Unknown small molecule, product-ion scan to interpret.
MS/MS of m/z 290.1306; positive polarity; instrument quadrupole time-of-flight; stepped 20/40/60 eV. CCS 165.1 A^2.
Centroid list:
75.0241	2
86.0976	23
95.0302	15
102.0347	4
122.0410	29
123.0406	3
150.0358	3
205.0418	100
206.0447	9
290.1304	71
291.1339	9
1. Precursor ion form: [M+H]+
2. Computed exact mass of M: 289.1227
3. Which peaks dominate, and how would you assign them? 205.0418 C10H6FN2O2+, 95.0302 C6H4F+, 86.0976 C5H12N+
4. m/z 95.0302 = C6H4F+
5. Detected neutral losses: C5H11N (piperidine) to 205.0418
6. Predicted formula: C15H16FN3O2
7. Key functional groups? amide, phenol, benzene ring, piperidine, pyrazole, aryl fluoride
8. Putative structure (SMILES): O=C(c1nn(-c2ccccc2F)cc1O)N1CCCCC1
